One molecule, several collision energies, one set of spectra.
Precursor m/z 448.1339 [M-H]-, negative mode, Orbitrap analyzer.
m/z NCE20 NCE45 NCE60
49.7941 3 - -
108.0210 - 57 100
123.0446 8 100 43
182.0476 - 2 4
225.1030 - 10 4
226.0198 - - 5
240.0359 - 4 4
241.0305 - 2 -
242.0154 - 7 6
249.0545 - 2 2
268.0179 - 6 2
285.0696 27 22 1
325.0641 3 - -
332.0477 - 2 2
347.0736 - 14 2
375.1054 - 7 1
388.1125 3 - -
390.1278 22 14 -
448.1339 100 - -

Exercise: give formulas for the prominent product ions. 390.1278 C22H20N3O2S-; 285.0696 C15H13N2O2S-; 225.1030 C14H13N2O-; 123.0446 C7H7O2-
Which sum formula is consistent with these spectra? C24H23N3O4S
Proposed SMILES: COc1ccccc1OCC(=O)Nc1ccc2c(c1)Sc1ncccc1C(=O)N2C(C)C
Which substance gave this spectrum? N-(6-isopropyl-5-oxo-5,6-dihydropyrido[2,3-b][1,5]benzothiazepin-9-yl)-2-(2-methoxyphenoxy)acetamide
